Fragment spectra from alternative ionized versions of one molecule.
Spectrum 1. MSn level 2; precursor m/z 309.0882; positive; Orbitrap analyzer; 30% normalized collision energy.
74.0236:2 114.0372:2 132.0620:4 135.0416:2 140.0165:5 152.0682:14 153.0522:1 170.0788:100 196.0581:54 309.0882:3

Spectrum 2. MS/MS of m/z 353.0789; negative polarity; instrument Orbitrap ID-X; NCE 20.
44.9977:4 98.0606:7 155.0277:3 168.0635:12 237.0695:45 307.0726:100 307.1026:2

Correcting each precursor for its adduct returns 308.0809 from 309.0882 as [M+H]+, 308.0807 from 353.0789 as [M+HCOO]-.
Formula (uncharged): C12H15F3N2O2S. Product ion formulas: from the [M+HCOO]- precursor, 307.0726 C12H14F3N2O2S-, 98.0606 C5H8NO-. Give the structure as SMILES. Cc1cscc1NC(=O)N1CCC(O)(C(F)(F)F)CC1.
